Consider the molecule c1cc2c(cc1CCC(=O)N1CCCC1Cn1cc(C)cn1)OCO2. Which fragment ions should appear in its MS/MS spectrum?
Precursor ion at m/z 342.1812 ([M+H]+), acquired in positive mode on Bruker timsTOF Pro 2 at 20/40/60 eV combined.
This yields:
large (>30%): [135.0445 [C8H7O2+],260.1287 [C15H18NO3+]]
medium (5-30%): [77.0385 [C6H5+],84.0808 [C5H10N+],166.1345 [C9H16N3+],342.1818 [C19H24N3O3+]]
small (<5%): [79.0541 [C6H7+],105.0337 [C7H5O+]]
Ion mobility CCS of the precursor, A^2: 176.1
